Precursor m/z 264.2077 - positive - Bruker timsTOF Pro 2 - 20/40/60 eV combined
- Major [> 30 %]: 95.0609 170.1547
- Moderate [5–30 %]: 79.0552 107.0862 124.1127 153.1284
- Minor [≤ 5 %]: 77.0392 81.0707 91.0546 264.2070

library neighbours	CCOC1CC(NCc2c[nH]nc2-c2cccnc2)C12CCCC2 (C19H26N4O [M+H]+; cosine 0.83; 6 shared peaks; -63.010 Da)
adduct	[M+H]+
candidate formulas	C12H26FN3O2 (-1.8 ppm), C15H25N3O (+2.5 ppm), C13H30NO2P (-3.8 ppm), C14H30ClNO (-4.4 ppm), C8H22FN9 (+8.4 ppm)
formula	C15H25N3O
fragments	170.1547 C10H20NO+; 153.1284 C10H17O+; 124.1127 C8H14N+; 107.0862 C8H11+; 95.0609 C5H7N2+; 81.0707 C6H9+; 79.0552 C6H7+
rdbe	5
smiles	N(Cc1c[nH]nc1C)C1CC(OCC)C12CCCC2
